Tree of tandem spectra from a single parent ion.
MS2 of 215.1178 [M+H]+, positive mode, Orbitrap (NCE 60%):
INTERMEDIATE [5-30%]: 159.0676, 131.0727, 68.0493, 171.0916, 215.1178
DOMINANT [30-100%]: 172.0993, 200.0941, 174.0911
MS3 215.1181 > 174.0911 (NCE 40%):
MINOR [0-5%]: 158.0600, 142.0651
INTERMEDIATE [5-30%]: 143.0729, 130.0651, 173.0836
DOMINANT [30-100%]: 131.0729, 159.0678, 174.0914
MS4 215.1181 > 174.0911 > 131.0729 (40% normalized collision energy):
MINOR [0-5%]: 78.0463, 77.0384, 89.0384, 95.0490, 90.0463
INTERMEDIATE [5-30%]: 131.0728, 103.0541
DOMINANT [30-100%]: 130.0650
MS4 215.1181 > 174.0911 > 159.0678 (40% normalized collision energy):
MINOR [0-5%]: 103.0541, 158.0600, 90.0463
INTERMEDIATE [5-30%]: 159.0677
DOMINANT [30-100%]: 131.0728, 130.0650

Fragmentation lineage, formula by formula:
C13H15N2O+ -(C2H3N)-> C11H12NO+ -(C2H3O)-> C9H9N+
C13H15N2O+ -(C2H3N)-> C11H12NO+ -(CH3)-> C10H9NO+
Molecular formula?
C13H14N2O
Chemical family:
Alkaloids and derivatives > Harmala alkaloids
Natural-product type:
Alkaloids; Tryptophan alkaloids; Carboline alkaloids
Molecule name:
harmaline
SMILES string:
COc1ccc2c3c([nH]c2c1)C(C)=NCC3
